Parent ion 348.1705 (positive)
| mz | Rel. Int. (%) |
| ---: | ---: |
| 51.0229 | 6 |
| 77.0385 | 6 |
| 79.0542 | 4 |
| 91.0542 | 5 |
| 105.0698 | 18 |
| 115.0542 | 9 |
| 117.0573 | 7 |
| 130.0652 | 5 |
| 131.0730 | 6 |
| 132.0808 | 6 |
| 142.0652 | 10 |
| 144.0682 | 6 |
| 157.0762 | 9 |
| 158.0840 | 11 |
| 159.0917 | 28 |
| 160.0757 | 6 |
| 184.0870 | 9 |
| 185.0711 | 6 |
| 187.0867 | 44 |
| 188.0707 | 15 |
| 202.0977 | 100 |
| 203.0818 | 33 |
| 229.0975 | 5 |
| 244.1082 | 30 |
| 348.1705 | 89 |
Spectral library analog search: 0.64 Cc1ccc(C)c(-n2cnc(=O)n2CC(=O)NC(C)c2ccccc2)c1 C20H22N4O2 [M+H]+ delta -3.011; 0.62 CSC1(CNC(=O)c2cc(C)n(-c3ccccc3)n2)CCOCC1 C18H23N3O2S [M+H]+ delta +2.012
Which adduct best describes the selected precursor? [M+H]+
Calc. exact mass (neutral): 347.1634
Formula: C21H21N3O2
Peak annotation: 244.1082 C13H14N3O2+, 202.0977 C11H12N3O+, 187.0867 C11H11N2O+, 159.0917 C10H11N2+, 158.0840 C10H10N2+, 157.0762 C10H9N2+, 142.0652 C10H8N+, 105.0698 C8H9+
Identify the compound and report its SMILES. CC(=O)Nc1cc(C(=O)NC(C)c2ccccc2)c2ccc(C)nc2c1
Compound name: 7-ACETAMIDO-2-METHYL-N-(1-PHENYLETHYL)QUINOLINE-5-CARBOXAMIDE
Which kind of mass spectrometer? Orbitrap ID-X, MSn scans merged into one pseudo-MS2
CE: NCE 20/40/45/60 merged
